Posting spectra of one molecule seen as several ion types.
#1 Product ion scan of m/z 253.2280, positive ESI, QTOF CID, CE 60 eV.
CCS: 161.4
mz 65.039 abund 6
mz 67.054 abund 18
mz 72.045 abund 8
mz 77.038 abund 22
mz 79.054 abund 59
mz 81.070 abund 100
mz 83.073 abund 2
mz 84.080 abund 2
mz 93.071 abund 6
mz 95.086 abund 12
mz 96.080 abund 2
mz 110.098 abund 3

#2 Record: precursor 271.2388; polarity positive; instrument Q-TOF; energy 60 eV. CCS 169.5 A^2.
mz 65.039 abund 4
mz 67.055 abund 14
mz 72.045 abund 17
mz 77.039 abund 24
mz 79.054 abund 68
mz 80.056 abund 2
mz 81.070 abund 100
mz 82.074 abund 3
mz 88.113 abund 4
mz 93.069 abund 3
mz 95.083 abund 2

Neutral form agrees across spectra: 270.2313 from 253.2280 as [M+H-H2O]+; 270.2315 from 271.2388 as [M+H]+.
- Determine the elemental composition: C15H30N2O2
- For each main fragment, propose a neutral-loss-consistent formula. from the [M+H-H2O]+ precursor, 95.086 C7H11+, 81.070 C6H9+, 79.054 C6H7+, 72.045 C3H6NO+, 67.054 C5H7+
- Write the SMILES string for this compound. CCN(C(=O)NCCCC1CCCCC1O)C(C)C
